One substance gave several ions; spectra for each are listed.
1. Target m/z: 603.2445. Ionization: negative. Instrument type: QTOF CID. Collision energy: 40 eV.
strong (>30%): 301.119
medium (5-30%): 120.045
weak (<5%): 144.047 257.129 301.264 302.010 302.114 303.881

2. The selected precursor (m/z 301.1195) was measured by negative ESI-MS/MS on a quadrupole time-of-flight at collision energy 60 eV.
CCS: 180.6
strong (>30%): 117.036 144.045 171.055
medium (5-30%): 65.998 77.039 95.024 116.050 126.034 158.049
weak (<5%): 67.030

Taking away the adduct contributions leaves 302.1259 from 603.2445 as [2M-H]-, 302.1268 from 301.1195 as [M-H]-.
1. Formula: C16H18N2O4
2. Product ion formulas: from the [2M-H]- precursor, 301.119 C16H17N2O4-, 144.047 C9H6NO-, 120.045 C7H6NO-
3. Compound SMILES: CC(C)(C)C(NC(=O)c1coc(-c2ccccc2)n1)C(=O)O
